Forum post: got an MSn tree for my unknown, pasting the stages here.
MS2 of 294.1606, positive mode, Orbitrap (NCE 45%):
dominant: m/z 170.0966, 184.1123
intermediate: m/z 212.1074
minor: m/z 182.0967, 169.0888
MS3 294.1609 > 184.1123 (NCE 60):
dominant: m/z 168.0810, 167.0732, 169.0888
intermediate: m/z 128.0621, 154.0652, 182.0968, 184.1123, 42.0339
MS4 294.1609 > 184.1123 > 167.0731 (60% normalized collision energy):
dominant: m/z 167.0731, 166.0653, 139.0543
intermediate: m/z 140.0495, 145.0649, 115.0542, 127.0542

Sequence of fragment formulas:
C18H20N3O+ -(C5H6N2O)-> C13H14N+ -(CH5)-> C12H9N+
Q: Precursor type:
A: [M+H]+
Q: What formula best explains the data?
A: C18H19N3O
Q: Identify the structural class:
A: Organoheterocyclic compounds > Indoles and derivatives > Carbazoles
Q: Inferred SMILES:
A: Cc1nccn1CC1CCc2c(c3ccccc3n2C)C1=O
Q: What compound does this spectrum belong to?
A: ondansetron
